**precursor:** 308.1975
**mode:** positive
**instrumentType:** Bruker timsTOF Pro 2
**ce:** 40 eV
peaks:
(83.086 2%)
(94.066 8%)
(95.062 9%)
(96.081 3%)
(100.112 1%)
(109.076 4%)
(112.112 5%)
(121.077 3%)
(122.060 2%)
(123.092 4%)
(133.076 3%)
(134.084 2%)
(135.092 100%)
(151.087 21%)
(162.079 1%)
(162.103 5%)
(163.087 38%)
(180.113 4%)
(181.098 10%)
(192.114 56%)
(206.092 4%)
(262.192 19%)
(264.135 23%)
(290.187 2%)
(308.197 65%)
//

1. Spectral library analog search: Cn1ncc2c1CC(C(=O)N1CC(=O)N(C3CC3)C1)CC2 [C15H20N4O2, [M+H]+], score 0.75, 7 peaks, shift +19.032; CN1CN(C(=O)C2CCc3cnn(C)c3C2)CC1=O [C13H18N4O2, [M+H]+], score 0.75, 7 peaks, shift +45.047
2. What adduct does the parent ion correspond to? [M+H]+
3. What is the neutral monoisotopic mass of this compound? 307.1896
4. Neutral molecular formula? C16H25N3O3
5. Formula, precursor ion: C16H26N3O3+
6. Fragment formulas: 264.135 C13H18N3O3+; 192.114 C10H14N3O+; 163.087 C9H11N2O+; 151.087 C8H11N2O+; 135.092 C8H11N2+
7. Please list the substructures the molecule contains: carboxylic acid, amide, imidazole
8. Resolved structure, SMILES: CCC(CC)(CNC(=O)C1CCc2cnc(C)n2C1)C(=O)O
9. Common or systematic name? 2-ethyl-2-[({3-methyl-5H,6H,7H,8H-imidazo[1,5-a]pyridin-6-yl}formamido)methyl]butanoic acid
